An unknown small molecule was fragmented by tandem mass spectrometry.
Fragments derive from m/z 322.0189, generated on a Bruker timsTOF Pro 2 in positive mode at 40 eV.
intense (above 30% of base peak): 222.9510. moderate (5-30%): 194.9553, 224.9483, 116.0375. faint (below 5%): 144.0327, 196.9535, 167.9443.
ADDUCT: [M+H]+
FORMULA: C13H12BrN3O2
SMILES: c1cc(Br)c2c(C(=O)NC3C4COCC43)cnn2c1
NAME: 4-bromo-N-[(1R,5S,6R)-3-oxabicyclo[3.1.0]hexan-6-yl]pyrazolo[1,5-a]pyridine-3-carboxamide
